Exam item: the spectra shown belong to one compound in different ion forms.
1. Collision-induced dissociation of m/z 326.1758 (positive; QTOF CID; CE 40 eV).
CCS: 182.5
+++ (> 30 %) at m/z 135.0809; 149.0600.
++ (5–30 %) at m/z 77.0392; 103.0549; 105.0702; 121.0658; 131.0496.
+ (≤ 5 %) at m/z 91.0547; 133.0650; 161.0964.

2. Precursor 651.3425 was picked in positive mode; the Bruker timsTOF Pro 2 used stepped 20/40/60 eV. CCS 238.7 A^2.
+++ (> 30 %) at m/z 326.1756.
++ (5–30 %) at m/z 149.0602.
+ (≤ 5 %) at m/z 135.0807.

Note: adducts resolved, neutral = 325.1685 from 326.1758 as [M+H]+, 325.1676 from 651.3425 as [2M+H]+.
1. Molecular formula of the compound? C20H23NO3
2. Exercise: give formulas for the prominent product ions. from the [M+H]+ precursor, 149.0600 C9H9O2+; 135.0809 C9H11O+; 131.0496 C9H7O+; 121.0658 C8H9O+; 103.0549 C8H7+
3. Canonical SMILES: COc1ccc2c(c1)N(C(=O)c1ccc(C)c(CO)c1)CCCC2
